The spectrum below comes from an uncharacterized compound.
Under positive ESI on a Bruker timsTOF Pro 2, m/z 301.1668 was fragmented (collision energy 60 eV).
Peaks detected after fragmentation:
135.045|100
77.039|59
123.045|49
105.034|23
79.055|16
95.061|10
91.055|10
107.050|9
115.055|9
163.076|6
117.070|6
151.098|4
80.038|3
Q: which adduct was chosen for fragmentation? [M+H]+. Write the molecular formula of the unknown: C16H20N4O2. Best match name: N6-[(3,4-dihydro-2H-1,5-benzodioxepin-7-yl)methyl]-N4,N4-dimethylpyrimidine-4,6-diamine. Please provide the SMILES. CN(C)c1cc(NCc2ccc3c(c2)OCCCO3)ncn1.
